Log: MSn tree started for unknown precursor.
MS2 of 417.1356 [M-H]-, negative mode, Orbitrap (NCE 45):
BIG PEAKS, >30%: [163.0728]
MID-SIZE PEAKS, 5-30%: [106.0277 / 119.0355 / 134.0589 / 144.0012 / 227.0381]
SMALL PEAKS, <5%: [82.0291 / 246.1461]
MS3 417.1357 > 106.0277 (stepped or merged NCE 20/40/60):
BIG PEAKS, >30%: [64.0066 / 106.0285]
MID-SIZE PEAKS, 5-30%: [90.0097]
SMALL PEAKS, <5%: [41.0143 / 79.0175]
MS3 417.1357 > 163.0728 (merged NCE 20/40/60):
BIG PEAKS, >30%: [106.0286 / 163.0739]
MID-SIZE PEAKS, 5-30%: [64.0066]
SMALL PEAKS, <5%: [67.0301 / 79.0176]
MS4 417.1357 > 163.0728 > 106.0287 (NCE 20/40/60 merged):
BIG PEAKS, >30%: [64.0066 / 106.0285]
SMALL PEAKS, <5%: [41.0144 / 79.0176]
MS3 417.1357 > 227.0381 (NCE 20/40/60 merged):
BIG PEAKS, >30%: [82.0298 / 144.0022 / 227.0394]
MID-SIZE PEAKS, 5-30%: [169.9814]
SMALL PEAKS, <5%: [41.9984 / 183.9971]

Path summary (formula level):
C18H19ClFN8O- -(C12H12ClFN2O)-> C6H7N6-
Formula	C18H20ClFN8O
Smiles	CCn1nnc2c(N3CCN(CC(=O)Nc4ccc(F)c(Cl)c4)CC3)ncnc21
